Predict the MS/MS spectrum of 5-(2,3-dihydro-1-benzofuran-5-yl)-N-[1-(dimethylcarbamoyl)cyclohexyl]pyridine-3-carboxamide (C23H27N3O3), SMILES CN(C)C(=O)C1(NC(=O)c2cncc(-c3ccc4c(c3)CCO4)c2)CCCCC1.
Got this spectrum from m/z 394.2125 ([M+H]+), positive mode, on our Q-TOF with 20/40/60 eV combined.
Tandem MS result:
strong (>30%): 321.1617 [C20H21N2O2+]
medium (5-30%): 196.0765 [C13H10NO+] 224.0729 [C14H10NO2+] 226.0872 [C14H12NO2+] 349.1553 [C21H21N2O3+]
weak (<5%): 198.0923 [C13H12NO+] 241.0984 [C14H13N2O2+] 394.2142 [C23H28N3O3+]
Ion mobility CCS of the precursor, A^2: 207.7
